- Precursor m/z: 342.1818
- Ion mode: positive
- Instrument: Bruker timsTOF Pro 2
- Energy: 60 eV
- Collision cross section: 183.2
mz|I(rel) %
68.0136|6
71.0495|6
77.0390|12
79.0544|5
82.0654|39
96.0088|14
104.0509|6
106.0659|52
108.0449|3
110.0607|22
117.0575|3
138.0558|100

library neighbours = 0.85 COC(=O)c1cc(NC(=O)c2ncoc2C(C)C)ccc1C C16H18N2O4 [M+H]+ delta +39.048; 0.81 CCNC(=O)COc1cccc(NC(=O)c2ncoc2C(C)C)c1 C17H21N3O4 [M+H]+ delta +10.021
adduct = [M+H]+
neutral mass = 341.1739
formula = C19H23N3O3
diagnostic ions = 77.0390 = phenyl
smiles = CCN(C(=O)c1ncoc1C(C)C)C1CCN(c2ccccc2)C1=O
